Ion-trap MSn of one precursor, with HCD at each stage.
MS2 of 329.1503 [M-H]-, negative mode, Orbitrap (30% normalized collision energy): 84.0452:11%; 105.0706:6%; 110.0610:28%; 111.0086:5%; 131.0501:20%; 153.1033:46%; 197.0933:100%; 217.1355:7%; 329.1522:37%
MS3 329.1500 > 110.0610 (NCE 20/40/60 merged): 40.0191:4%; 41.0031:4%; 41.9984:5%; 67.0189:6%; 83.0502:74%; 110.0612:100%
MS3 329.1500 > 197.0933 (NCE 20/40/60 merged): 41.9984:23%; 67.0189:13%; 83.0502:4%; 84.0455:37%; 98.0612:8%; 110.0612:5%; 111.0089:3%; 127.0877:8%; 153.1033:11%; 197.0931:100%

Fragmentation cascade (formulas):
C18H21N2O4- -(C12H13NO3)-> C6H8NO-
C18H21N2O4- -(C9H8O)-> C9H13N2O3-
1. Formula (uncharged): C18H22N2O4
2. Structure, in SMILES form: O=C(C1CC1C(=O)O)N1CCN(C(=O)Cc2ccc(C)cc2)CC1
